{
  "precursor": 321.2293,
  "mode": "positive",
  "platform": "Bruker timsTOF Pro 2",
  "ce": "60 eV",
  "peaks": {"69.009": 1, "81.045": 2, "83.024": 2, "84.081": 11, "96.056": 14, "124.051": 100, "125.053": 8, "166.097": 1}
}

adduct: [M+H]+
formula: C17H28N4O2
smiles: Cc1cc(NC(=O)N2CCC(OC3CCC3)CC2)nn1C(C)C
